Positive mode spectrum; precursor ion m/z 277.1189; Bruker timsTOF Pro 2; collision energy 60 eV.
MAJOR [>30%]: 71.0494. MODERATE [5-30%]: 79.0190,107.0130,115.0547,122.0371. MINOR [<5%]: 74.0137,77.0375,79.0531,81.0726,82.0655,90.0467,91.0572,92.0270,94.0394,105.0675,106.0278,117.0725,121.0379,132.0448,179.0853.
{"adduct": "[M+H]+", "formula": "C14H16N2O4", "precursor_ion": "C14H17N2O4+", "fragments": "122.0371 C7H6O2+, 92.0270 C6H4O+, 77.0375 C6H5+, 74.0137 C6H2+, 71.0494 C4H7O+", "smiles": "COc1cc(OC)cc(-c2noc(C3CCCO3)n2)c1", "name": "3-(3,5-dimethoxyphenyl)-5-(oxolan-2-yl)-1,2,4-oxadiazole"}
